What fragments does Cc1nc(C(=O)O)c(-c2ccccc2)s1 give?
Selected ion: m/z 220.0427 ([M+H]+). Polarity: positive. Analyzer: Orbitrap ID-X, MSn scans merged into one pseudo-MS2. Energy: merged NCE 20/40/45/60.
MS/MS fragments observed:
(58.995 11)
(63.023 18)
(89.038 100)
(92.979 11)
(133.011 66)
(174.037 11) (C10H8NS+)
(202.032 15) (C11H8NOS+)
(220.043 72) (C11H10NO2S+)
